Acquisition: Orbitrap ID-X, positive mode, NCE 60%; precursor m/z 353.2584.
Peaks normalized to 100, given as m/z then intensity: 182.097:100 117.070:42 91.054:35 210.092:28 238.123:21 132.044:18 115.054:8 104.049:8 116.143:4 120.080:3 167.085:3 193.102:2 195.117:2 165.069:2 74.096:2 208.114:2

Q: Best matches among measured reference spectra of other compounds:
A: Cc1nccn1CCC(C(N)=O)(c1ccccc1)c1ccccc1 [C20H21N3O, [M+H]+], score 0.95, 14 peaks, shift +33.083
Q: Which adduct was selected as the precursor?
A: [M]+
Q: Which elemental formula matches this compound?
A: C23H33N2O+
Q: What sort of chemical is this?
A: Benzenoids > Benzene and substituted derivatives > Diphenylmethanes
Q: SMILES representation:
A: CC(C)[N+](C)(CCC(C(N)=O)(c1ccccc1)c1ccccc1)C(C)C
Q: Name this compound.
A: isopropamide
